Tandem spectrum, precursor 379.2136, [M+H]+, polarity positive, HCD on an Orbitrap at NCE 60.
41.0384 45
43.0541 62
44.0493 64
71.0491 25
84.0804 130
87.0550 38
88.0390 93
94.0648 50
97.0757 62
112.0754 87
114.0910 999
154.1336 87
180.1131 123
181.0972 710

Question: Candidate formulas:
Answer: C19H27FN4O3 (-1.0 ppm), C18H31FO7 (+2.5 ppm), C12H27FN10OS (-2.9 ppm), C14H30F4N4OS (-3.5 ppm); 26 CHNOPSFCl formulas within 5 ppm
Question: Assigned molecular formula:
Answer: C19H27FN4O3
Question: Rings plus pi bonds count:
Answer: 8
Question: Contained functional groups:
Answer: amide; urea; benzene ring; piperidine; aryl fluoride
Question: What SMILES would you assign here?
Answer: CC(C)C(=O)NCCNC(=O)C1CCCN(C(=O)Nc2ccccc2F)C1
